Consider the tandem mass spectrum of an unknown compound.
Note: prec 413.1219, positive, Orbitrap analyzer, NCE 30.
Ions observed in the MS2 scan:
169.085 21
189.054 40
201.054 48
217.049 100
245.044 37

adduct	[M+H]+
formula	C22H20O8
np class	Shikimates and Phenylpropanoids / Lignans / Arylnaphthalene and aryltetralin lignans
name	Podophyllotoxone
smiles	c1c2c(cc3c1C(c1cc(OC)c(OC)c(OC)c1)C1C(=O)OCC1C3=O)OCO2
